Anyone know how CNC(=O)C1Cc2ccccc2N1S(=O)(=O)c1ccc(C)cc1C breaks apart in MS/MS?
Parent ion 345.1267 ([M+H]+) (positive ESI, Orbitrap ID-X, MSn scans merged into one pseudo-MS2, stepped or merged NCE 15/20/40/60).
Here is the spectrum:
63.0229, 21; 65.0385, 216; 89.0385, 52; 90.0463, 49;
91.0541, 625; 117.0572, 134; 118.0650, 999; 176.0944, 422;
345.1271, 43
